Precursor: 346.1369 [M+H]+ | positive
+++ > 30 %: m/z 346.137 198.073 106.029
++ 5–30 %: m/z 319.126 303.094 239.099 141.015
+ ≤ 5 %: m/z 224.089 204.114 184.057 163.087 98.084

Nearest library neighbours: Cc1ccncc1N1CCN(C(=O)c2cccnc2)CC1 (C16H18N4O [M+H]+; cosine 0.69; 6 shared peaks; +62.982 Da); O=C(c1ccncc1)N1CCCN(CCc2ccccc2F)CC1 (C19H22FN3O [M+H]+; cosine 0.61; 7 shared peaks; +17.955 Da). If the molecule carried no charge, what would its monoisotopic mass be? 345.1289. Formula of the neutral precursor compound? C18H17F2N3O2. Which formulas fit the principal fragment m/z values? 319.126 C17H17F2N2O2+; 239.099 C12H13F2N2O+; 198.073 C10H10F2NO+; 141.015 C7H3F2O+; 106.029 C6H4NO+. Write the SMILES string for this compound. c1(F)cc(F)ccc1C(=O)N1CCCN(Cc2ccc(C#N)o2)CC1. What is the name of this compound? 5-{[4-(2,4-difluorobenzoyl)-1,4-diazepan-1-yl]methyl}furan-2-carbonitrile. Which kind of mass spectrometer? Bruker timsTOF Pro 2. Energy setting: 20 eV. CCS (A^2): 177.7.
